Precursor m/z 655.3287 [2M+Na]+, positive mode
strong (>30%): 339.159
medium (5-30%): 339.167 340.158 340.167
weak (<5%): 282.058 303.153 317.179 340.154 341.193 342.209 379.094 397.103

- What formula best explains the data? C17H21FN4O
- Instrument: Bruker timsTOF Pro 2
- Which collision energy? 40 eV
- Collision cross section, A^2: 245.3
